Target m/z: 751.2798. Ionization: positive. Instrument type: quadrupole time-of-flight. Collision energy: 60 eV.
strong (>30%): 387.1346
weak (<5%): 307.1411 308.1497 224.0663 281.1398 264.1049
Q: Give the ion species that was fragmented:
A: [2M+Na]+
Q: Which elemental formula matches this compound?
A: C18H24N2O4S
Q: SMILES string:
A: CC1CCCN(C(=O)c2oc3ccccc3c2CS(C)(=O)=O)C1CN
